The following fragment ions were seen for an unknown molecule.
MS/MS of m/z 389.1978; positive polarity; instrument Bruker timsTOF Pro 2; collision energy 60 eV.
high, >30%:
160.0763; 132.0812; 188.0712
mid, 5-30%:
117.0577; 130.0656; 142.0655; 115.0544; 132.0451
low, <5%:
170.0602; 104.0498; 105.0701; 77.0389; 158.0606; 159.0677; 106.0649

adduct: [M+H]+
formula: C23H24N4O2
groups: amide, lactam, tertiary amine, nitrile, benzene ring, piperazine
smiles: N#Cc1ccc(CN2CCN(C(=O)c3ccccc3N3CCCC3=O)CC2)cc1
